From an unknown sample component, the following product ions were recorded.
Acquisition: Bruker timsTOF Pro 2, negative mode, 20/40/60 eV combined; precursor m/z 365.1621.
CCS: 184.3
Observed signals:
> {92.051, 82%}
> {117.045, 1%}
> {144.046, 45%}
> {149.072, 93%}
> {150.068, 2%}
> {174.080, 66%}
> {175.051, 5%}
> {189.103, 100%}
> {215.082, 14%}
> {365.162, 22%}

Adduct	[M-H]-
Formula	C20H22N4O3
Smiles	CNC(=O)c1ccc(NC(=O)NCCc2c[nH]c3ccc(OC)cc23)cc1
